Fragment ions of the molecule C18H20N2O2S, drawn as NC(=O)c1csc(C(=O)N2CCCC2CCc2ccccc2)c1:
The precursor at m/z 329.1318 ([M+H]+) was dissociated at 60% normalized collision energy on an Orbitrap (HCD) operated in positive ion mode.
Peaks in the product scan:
70.028 8 C3H4NO+
91.054 53 C7H7+
110.990 17 C5H3OS+
117.070 15 C9H9+
120.008 4
126.001 4 C5H4NOS+
135.985 12 C6H2NOS+
153.996 100 C6H4NO2S+
